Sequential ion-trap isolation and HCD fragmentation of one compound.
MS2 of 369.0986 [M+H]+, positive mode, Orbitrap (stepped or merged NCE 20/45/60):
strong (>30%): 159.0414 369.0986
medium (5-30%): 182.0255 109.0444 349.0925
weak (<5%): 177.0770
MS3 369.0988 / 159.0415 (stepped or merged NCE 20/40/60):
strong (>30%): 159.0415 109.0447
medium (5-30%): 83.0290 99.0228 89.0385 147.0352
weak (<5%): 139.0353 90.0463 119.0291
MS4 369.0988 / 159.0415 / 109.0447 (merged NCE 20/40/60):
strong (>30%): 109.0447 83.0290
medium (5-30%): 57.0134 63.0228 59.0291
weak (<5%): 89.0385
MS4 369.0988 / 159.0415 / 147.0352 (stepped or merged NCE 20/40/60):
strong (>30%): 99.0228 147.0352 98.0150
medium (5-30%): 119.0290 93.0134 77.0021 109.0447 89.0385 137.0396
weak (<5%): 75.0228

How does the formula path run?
C16H16F3N4OS+, minus C8H10N4OS gives C8H6F3+, minus CF2 gives C7H6F+
1. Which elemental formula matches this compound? C16H15F3N4OS
2. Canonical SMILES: C(CC)c1cc(=O)nc2[nH]nc(SCc3cccc(C(F)(F)F)c3)n12
